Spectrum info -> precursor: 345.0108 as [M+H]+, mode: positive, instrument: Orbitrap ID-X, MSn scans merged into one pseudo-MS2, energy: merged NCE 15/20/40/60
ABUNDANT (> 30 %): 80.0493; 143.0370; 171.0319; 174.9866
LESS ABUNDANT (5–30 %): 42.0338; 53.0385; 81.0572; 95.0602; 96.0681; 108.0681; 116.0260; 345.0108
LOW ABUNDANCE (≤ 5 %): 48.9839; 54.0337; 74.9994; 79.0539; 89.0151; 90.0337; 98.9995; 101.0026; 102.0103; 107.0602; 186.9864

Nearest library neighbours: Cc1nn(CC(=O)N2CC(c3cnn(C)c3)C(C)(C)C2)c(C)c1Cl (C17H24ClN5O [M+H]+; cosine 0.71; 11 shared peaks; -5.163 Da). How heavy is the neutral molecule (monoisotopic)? 344.0040. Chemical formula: C12H14BrClN4O. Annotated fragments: 174.9866 C5H8BrN2+, 171.0319 C7H8ClN2O+, 143.0370 C6H8ClN2+, 95.0602 C5H7N2+, 80.0493 C5H6N+. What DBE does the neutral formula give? 7. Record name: 4-bromo-1-[(4-chloro-3,5-dimethyl-1H-pyrazol-1-yl)acetyl]-3,5-dimethyl-1H-pyrazole. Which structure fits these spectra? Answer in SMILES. Cc1nn(CC(=O)n2nc(C)c(Br)c2C)c(C)c1Cl.
